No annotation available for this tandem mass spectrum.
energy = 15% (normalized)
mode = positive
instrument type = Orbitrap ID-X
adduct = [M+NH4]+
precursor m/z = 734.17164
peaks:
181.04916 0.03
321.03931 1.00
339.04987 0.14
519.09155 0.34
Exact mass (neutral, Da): 716.1377. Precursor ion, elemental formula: C36H32NO16+. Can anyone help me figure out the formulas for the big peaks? 519.09155 C27H19O11+; 339.04987 C18H11O7+; 321.03931 C18H9O6+. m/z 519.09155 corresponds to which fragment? C27H19O11+. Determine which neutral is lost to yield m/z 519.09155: C9H13NO5. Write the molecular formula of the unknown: C36H28O16. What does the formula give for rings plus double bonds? 23. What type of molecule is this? Phenylpropanoids and polyketides / 2-arylbenzofuran flavonoids. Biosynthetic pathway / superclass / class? Shikimates and Phenylpropanoids > Lignans. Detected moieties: carboxylic acid; ester; phenol; benzene ring; furan. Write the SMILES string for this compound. O=C(C=Cc1cc(O)c2oc(-c3ccc(O)c(O)c3)c(C(=O)OC(Cc3ccc(O)c(O)c3)C(=O)O)c2c1)OC(Cc1ccc(O)c(O)c1)C(=O)O. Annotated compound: Schizotenuin A. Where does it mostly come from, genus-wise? Lycopus.
